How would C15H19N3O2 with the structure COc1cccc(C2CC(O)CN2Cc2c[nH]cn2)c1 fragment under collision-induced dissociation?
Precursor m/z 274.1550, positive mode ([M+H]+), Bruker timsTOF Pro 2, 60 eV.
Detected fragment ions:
big peaks (over 30%) | 81.045 115.055 116.062 127.054 144.057
mid-size peaks (5 to 30%) | 77.039 91.055 128.062
small peaks (up to 5%) | 103.055 117.057 121.065 132.081 143.073 159.067 159.079 174.092
CCS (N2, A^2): 165.0
